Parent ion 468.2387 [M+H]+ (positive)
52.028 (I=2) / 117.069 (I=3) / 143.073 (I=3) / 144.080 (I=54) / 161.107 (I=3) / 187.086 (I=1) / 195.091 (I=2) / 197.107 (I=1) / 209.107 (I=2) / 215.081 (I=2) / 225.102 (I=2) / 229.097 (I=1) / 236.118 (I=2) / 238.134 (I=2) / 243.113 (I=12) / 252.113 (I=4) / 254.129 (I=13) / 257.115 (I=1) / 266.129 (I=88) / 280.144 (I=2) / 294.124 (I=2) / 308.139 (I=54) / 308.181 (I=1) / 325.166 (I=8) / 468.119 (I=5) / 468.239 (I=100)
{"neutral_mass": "467.2321", "formula": "C28H29N5O2", "precursor_ion": "C28H30N5O2+", "fragments": "308.139 C18H18N3O2+, 266.129 C16H16N3O+, 144.080 C10H10N+", "smiles": "c1(OC)nc2c(c(C)nn2-c2ccccc2)c(C)c1CCC(=O)NCCc1c[nH]c2ccccc12", "name": "N-[2-(1H-INDOL-3-YL)ETHYL]-3-{6-METHOXY-3,4-DIMETHYL-1-PHENYL-1H-PYRAZOLO[3,4-B]PYRIDIN-5-YL}PROPANAMIDE", "instrument": "Orbitrap ID-X", "collision_energy": "stepped or merged NCE 20/30/60"}
